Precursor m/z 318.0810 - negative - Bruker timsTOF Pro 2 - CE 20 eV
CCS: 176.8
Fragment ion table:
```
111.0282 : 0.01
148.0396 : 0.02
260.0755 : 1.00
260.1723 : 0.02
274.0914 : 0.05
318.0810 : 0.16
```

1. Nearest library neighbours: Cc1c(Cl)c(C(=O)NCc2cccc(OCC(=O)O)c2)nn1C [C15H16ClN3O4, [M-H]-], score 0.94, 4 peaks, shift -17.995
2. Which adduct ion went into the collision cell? [M-H]-
3. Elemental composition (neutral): C16H17NO4S
4. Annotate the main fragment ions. 274.0914 C15H16NO2S-, 260.0755 C14H14NO2S-
5. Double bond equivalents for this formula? 9
6. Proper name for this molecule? 2-(3-{[(4,5-dimethylthiophen-3-yl)formamido]methyl}phenoxy)acetic acid
7. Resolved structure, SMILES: O=C(NCc1cccc(OCC(=O)O)c1)c1csc(C)c1C
